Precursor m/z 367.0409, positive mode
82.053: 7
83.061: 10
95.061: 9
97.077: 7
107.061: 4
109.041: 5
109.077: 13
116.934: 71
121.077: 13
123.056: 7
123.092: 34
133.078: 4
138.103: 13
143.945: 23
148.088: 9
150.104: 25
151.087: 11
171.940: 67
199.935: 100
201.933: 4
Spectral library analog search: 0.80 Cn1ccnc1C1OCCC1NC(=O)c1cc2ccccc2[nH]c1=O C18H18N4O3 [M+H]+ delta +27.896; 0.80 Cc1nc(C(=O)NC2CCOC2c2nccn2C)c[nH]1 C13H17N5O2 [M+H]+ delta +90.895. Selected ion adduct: [M+H]+. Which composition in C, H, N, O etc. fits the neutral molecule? C14H15BrN4O3. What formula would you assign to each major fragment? 199.935 C6H3BrNO2+; 171.940 C5H3BrNO+; 150.104 C8H12N3+; 143.945 C4H3BrN+; 138.103 C7H12N3+; 123.092 C7H11N2+; 121.077 C7H9N2+; 109.077 C6H9N2+. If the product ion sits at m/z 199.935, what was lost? C8H13N3O. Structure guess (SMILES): Cn1ccnc1C1OCCC1NC(=O)c1c[nH]c(=O)c(Br)c1. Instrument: Bruker timsTOF Pro 2. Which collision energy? 60 eV. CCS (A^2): 179.1.
